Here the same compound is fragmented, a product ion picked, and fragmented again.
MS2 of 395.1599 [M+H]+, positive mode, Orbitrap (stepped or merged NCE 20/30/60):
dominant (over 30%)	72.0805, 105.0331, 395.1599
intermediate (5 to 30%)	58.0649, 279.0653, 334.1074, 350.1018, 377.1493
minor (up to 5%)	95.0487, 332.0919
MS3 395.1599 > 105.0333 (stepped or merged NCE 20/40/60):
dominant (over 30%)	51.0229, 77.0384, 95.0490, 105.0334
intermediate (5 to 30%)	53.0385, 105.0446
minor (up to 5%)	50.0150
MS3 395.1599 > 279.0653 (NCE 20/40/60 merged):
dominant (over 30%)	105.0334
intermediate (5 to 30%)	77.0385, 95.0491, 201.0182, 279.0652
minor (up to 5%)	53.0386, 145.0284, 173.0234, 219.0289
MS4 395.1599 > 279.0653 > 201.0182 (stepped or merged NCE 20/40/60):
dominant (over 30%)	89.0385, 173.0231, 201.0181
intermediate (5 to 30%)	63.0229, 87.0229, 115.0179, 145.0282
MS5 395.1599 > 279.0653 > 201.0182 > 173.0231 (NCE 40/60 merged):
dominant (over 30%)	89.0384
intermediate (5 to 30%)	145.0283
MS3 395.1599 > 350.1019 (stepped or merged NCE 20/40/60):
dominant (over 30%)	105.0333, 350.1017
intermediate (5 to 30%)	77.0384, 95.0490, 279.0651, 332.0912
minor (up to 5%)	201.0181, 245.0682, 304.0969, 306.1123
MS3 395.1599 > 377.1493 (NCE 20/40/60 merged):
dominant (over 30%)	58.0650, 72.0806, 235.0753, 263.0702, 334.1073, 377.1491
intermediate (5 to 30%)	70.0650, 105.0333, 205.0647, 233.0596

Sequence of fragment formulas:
C22H23N2O5+ -(C15H18N2O4)-> C7H5O+
C22H23N2O5+ -(C5H12N2O)-> C17H11O4+ -(C6H6)-> C11H5O4+ -(CO)-> C10H5O3+
C22H23N2O5+ -(C2H7N)-> C20H16NO5+
C22H23N2O5+ -(H2O)-> C22H21N2O4+
Formula: C22H22N2O5
Smiles: CN(C)CCN1C(=O)C(=O)C(=C(O)c2ccccc2)C1c1ccc2c(c1)OCO2
